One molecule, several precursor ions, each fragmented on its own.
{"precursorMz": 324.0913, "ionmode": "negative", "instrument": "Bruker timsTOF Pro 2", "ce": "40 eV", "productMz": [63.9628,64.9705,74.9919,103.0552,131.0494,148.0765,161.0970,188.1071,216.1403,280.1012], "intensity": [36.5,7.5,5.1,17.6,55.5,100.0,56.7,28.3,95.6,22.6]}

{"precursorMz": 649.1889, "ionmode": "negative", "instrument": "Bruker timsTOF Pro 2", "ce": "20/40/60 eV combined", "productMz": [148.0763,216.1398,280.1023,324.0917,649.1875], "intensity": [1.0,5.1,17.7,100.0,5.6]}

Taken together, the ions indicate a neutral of 325.0986 from 324.0913 as [M-H]-, 325.0981 from 649.1889 as [2M-H]-.
1. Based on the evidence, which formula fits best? C15H19NO5S
2. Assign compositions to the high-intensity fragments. from the [M-H]- precursor, 216.1403 C14H18NO-; 188.1071 C12H14NO-; 148.0765 C9H10NO-; 131.0494 C9H7O-; 63.9628 O2S-
3. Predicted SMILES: O=C(CCc1ccc(C(=O)O)cc1)NC1CCS(=O)(=O)CC1
4. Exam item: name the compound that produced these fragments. 4-{2-[(1,1-dioxo-1lambda6-thian-4-yl)carbamoyl]ethyl}benzoic acid
